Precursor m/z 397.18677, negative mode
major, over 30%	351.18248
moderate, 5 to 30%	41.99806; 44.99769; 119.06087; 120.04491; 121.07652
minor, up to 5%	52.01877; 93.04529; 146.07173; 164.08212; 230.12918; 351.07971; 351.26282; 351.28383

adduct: [M+HCOO]-
neutral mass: 352.1899
candidate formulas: C14H29ClN4O4 (+2.4 ppm), C20H24N4O2 (-3.9 ppm), C11H26FN8O2P (-4.2 ppm), C8H21F5N10 (+4.2 ppm), C12H25FN6O5 (+4.3 ppm); 22 CHNOPSFCl formulas within 5 ppm
formula: C20H24N4O2
smiles: O=C(NC1CCCN(C(=O)c2ccccc2)C1)c1n[nH]c2c1CCCC2
instrument: Orbitrap ID-X
collision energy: NCE 15/20/60 merged
